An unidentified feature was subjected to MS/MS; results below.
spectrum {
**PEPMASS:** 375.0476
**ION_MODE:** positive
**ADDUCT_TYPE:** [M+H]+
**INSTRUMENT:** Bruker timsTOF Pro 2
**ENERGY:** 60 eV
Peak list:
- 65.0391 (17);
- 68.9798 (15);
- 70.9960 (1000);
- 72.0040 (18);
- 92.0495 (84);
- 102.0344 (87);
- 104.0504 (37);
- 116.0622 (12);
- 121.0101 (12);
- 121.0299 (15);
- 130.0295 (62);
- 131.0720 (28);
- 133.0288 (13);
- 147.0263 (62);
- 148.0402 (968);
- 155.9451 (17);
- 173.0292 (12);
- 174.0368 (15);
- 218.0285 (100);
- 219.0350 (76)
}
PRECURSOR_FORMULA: C17H15N2O4S2+
What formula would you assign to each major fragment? 219.0350 C11H9NO2S+, 218.0285 C11H8NO2S+, 92.0495 C6H6N+
Molecular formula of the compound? C17H14N2O4S2
Index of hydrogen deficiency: 12
Best-matching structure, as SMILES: c1c(C(=O)O)cccc1-c1nc(CS(=O)(=O)c2ccc(C)cn2)cs1
